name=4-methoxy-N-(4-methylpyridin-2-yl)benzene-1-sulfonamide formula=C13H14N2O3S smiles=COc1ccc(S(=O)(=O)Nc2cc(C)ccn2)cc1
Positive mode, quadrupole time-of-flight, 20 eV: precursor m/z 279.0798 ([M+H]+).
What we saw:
big peaks [>30%] at m/z 171.0119 [C7H7O3S+], 279.0804 [C13H15N2O3S+].
mid-size peaks [5-30%] at m/z 107.0495 [C7H7O+], 108.0687 [C6H8N2+], 123.0447, 213.1031.
